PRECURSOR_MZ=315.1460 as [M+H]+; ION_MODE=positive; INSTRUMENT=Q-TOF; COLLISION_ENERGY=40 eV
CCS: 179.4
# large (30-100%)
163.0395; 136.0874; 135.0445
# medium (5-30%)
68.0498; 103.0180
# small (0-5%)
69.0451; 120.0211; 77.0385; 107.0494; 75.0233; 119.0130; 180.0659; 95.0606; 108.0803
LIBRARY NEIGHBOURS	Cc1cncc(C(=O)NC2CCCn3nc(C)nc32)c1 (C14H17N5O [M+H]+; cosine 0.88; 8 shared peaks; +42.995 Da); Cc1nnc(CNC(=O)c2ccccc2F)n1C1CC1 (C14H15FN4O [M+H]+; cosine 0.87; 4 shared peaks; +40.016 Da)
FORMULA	C16H18N4O3
FRAGMENTS	163.0395 C9H7O3+, 136.0874 C7H10N3+, 135.0445 C8H7O2+, 103.0180 C7H3O+, 68.0498 C4H6N+
SMILES	COC(=O)c1cccc(C(=O)NC2CCCn3nc(C)nc32)c1
